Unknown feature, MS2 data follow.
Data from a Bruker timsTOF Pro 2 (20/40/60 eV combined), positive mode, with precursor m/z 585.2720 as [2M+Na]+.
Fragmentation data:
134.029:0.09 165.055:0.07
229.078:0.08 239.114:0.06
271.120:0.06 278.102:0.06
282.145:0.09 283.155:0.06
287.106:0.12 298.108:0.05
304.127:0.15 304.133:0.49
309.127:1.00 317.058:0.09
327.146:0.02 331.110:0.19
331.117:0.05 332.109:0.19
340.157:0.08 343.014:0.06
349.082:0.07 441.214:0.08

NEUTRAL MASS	281.1427
PRECURSOR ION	C30H40F2N2NaO6+
FRAGMENTS	287.106 C15H17FNaO3+
FORMULA	C15H20FNO3
SMILES	CC(Oc1cccc(F)c1)C(=O)NC(C)C1CCOC1
